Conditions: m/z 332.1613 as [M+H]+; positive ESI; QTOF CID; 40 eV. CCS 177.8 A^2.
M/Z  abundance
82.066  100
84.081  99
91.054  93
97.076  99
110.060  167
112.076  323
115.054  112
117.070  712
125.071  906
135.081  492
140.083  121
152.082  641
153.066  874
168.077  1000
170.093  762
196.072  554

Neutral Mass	331.1532
Precursor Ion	C17H22N3O4+
Fragments	196.072 C8H10N3O3+, 170.093 C7H12N3O2+, 168.077 C7H10N3O2+, 153.066 C7H9N2O2+, 152.082 C7H10N3O+, 135.081 C9H11O+, 125.071 C6H9N2O+, 117.070 C9H9+
Formula	C17H21N3O4
Rdbe	9
Groups	amide; alcohol; benzene ring; piperidine
Smiles	CC(O)(Cc1ccccc1)C(=O)N1CCC(c2n[nH]c(=O)o2)CC1
